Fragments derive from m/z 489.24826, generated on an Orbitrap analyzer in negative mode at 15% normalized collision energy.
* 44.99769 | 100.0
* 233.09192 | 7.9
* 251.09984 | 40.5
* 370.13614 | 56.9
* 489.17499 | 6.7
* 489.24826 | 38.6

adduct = [M+HCOO]-
formula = C26H36O6
class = Steroid lactones
np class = Terpenoids; Steroids
groups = ester; alcohol; steroid-type tetracycle
smiles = CC(=O)OC1CC2(O)C3CCC4CC(O)CCC4(C)C3CCC2(C)C1c1ccc(=O)oc1
name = Bufotalin
reported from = Bufo bufo, Bufo gargarizans and 1 more
